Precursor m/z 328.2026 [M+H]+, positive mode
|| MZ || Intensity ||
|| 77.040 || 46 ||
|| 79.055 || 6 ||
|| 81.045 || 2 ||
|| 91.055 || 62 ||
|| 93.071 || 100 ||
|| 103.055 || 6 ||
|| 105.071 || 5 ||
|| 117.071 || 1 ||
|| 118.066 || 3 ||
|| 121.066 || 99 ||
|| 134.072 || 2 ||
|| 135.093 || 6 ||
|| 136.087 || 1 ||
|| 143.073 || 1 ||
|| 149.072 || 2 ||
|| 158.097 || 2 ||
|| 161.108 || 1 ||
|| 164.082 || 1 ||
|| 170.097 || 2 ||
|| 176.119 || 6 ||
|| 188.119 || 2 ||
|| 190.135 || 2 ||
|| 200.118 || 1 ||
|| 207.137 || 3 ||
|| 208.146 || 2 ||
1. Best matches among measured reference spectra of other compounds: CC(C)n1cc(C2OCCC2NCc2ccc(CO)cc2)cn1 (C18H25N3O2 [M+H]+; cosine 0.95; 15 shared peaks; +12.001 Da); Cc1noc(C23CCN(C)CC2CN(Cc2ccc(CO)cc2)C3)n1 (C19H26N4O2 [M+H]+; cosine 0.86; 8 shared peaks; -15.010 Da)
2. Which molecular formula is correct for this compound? C19H25N3O2
3. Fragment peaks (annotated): 176.119 C10H14N3+; 135.093 C8H11N2+; 121.066 C8H9O+; 103.055 C8H7+; 93.071 C7H9+; 91.055 C7H7+; 79.055 C6H7+; 77.040 C6H5+
4. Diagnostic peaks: 91.055 = benzyl/tropylium, 77.040 = phenyl
5. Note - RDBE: 9
6. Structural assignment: OCc1ccc(CNC2CCOC2c2cnn(CC3CC3)c2)cc1
7. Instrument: Bruker timsTOF Pro 2
8. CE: 40 eV
9. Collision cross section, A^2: 190.8
